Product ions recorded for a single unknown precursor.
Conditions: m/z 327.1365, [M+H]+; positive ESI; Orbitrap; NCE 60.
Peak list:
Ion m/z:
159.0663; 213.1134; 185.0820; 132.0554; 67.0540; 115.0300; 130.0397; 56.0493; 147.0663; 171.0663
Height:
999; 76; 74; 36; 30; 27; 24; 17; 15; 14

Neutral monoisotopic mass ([M+H]+): 327.1365 - 1.0073 = 326.1292 Da
We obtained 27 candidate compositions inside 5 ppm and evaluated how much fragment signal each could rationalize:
C16H15FN6O +0.3 ppm, 100%
C13H16F2N6O2 -3.2 ppm, 100%
C19H14N6 +3.8 ppm, 98%
C14H20FN4O2P -4.8 ppm, 100%
Equal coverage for C16H15FN6O and C13H16F2N6O2 in the MS/MS; the formula we report is C16H15FN6O (+0.3 ppm, RDBE 12).
Breaking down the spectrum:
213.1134 C12H13N4+, loss of C4H3FN2O
185.0820 C10H9N4+, loss of C6H7FN2O
159.0663 C8H7N4+, loss of C8H9FN2O
132.0554 C7H6N3+, loss of C9H10FN3O
Bond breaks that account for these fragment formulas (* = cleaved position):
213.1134 *C1CCN(c2ncnc3ncccc23)CC1
132.0554 *c1ncnc2ncccc12
In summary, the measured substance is Fc1cnc(OC2CCN(c3ncnc4ncccc34)CC2)nc1, of composition C16H15FN6O.
